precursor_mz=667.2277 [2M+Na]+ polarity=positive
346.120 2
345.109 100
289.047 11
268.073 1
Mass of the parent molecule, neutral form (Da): 322.1197
Determine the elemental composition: C15H19ClN4O2
Instrument: Bruker timsTOF Pro 2
CE: 20/40/60 eV combined
Collision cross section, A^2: 267.5
